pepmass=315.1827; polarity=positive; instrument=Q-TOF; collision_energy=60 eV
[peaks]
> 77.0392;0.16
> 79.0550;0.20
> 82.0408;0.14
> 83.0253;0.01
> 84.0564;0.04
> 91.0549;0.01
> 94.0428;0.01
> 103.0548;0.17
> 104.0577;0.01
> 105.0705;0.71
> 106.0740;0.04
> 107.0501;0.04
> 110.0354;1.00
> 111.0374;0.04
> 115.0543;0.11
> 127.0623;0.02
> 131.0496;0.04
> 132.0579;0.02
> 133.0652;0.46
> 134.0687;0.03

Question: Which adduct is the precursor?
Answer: [M+H]+
Question: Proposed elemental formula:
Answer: C17H22N4O2
Question: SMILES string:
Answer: CC(C)Cn1cc(NC(=O)NC2CCc3c(O)cccc32)cn1
Question: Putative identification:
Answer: 1-(4-hydroxy-2,3-dihydro-1H-inden-1-yl)-3-[1-(2-methylpropyl)-1H-pyrazol-4-yl]urea
